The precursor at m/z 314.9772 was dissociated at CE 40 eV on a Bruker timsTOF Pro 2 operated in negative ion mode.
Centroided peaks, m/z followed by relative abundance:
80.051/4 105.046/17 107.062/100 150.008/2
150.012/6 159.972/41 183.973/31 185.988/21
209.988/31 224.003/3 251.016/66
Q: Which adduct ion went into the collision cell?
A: [M-H]-
Q: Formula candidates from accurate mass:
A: C9H5ClN4O7 (-0.6 ppm), C12H10Cl2N2O2S (+1.5 ppm), C9H3F6N2O2P (+2.7 ppm), C13H11Cl2O3P (+6.9 ppm), C15H6ClFN2OS (-9.1 ppm); 89 CHNOPSFCl formulas within 10 ppm
Q: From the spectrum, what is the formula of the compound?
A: C12H10Cl2N2O2S
Q: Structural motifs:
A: sulfonamide, benzene ring, pyridine, aryl chloride
Q: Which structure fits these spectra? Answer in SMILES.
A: Cc1ccnc(NS(=O)(=O)c2ccc(Cl)c(Cl)c2)c1
Q: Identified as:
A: 3,4-dichloro-N-(4-methylpyridin-2-yl)benzene-1-sulfonamide
